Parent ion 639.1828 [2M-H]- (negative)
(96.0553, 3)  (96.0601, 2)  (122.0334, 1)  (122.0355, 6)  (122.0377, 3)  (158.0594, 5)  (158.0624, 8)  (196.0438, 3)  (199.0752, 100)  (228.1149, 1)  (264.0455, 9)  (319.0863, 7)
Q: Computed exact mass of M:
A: 320.0943
Q: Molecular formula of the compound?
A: C14H16N4O3S
Q: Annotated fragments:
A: 196.0438 C9H10NO2S-, 122.0355 C5H4N3O-, 96.0553 C4H6N3-
Q: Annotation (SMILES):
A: Cc1c[nH]nc1NC(=O)c1cccc(S(=O)(=O)NC2CC2)c1
Q: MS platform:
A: Bruker timsTOF Pro 2
Q: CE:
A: 60 eV
Q: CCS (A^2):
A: 233.6
